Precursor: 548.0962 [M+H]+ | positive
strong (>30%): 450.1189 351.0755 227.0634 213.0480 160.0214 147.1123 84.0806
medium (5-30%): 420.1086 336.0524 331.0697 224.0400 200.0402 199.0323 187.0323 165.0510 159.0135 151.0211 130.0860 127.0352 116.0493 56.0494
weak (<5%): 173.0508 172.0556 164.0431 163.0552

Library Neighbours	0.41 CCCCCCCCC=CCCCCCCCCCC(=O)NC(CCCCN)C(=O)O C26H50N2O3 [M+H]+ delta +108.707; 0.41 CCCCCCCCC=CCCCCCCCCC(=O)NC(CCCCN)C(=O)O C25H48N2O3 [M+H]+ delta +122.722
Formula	C23H20F2N5O5PS
Fragments	450.1189 C23H18F2N5OS+; 420.1086 C22H16F2N5S+; 331.0697 C20H12FN2S+; 213.0480 C12H9N2S+; 199.0323 C11H7N2S+; 187.0323 C10H7N2S+; 160.0214 C9H6NS+
Neutral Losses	H3O4P (phosphoric acid) to 450.1189
Class	Benzenoids > Benzene and substituted derivatives > Phenylpropanes
Name	Fosravuconazole
Smiles	CC(c1nc(-c2ccc(C#N)cc2)cs1)C(Cn1cncn1)(OCOP(=O)(O)O)c1ccc(F)cc1F
Instrument	Orbitrap ID-X, MSn scans merged into one pseudo-MS2
Collision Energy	stepped or merged NCE 15/20/30/40/60
